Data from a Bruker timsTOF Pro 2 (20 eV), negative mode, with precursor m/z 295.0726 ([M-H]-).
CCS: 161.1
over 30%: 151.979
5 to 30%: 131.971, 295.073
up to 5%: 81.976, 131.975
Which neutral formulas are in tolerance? C9H17F4O4P (-0.6 ppm), C11H15F3N2O2S (-2.6 ppm), C8H16N4O6S (+2.8 ppm), C8H16F4N2O3S (-6.4 ppm); 48 CHNOPSFCl formulas within 10 ppm. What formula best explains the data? C11H15F3N2O2S. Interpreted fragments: 151.979 C4HF3NS-; 131.971 C4F2NS-. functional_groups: amide; methoxy; thiazole; trifluoromethyl. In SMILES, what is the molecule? COC(C)C(=O)NC(CC)c1nc(C(F)(F)F)cs1.
